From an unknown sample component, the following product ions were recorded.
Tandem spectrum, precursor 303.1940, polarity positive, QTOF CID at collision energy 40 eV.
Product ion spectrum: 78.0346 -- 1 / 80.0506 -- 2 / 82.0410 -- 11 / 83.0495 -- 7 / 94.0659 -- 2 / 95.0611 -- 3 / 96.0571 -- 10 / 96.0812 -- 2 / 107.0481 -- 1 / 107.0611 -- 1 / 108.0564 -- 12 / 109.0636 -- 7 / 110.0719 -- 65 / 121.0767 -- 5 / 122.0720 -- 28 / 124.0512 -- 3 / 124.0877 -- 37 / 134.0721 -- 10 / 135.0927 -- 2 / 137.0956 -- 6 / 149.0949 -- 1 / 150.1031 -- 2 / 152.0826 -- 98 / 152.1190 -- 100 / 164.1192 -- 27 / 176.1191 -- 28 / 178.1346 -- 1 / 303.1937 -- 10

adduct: [M+H]+
formula: C15H22N6O
smiles: N(C)(CC1OCCC1c1ncn[nH]1)c1nc(C)cc(CC)n1
